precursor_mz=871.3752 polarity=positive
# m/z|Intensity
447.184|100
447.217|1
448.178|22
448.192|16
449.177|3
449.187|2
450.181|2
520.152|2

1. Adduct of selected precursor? [2M+Na]+
2. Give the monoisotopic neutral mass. 424.1933
3. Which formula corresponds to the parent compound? C23H28N4O2S
4. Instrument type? Bruker timsTOF Pro 2
5. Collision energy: 20 eV
6. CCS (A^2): 289.1
